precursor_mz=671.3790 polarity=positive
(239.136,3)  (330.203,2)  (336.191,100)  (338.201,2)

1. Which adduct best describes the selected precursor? [2M+H]+
2. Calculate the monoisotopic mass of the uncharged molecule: 335.1858
3. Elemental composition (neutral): C18H21N7
4. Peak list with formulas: 336.191 C18H22N7+
5. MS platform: Bruker timsTOF Pro 2
6. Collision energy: 20 eV
7. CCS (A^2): 255.9
